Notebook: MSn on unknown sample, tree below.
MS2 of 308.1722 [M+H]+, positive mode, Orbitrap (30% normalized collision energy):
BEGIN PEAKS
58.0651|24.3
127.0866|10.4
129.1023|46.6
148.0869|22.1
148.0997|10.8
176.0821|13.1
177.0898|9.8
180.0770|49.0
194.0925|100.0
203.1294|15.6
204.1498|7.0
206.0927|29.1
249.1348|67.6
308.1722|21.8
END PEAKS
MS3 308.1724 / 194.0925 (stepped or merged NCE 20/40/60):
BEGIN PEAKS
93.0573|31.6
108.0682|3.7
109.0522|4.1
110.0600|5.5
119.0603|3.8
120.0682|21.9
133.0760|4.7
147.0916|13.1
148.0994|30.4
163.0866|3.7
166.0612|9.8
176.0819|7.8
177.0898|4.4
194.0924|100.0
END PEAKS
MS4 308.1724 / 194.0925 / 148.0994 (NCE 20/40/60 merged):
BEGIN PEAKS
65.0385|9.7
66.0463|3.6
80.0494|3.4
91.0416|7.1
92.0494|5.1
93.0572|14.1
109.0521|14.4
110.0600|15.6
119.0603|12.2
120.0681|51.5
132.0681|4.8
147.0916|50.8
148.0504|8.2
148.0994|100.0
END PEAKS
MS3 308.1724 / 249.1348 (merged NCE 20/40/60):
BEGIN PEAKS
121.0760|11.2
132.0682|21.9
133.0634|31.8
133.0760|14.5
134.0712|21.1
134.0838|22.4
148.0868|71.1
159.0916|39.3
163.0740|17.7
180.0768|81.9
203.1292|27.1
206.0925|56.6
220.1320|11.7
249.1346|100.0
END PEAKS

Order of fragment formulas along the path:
C14H22N5O3+, minus C5H10N2O gives C9H12N3O2+, minus NO2 gives C9H12N2+
C14H22N5O3+, minus C2H5NO gives C12H17N4O2+
- Which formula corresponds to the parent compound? C14H21N5O3
- Propose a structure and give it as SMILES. CNC(=O)CN1CCCN(c2nccc(C)c2[N+](=O)[O-])CC1
